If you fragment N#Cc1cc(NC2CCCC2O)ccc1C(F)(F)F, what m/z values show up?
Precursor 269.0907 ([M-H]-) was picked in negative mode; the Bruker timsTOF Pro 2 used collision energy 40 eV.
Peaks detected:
Dominant, >30%: [173.052]
Intermediate, 5-30%: [185.033,153.045,170.022,207.058]
Minor, <5%: [181.076,209.075,206.046,68.997]
